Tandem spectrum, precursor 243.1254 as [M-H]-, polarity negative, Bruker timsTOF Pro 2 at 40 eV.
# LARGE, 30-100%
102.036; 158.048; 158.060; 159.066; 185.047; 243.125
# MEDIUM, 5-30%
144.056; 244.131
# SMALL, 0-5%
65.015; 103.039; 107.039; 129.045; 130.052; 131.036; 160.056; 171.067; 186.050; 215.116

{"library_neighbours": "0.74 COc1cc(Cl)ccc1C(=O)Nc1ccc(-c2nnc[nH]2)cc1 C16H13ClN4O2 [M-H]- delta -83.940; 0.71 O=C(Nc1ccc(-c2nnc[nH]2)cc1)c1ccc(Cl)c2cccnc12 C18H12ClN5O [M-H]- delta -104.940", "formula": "C13H16N4O", "smiles": "CC(C)(C)C(=O)Nc1cc(-c2ccncc2)n[nH]1"}
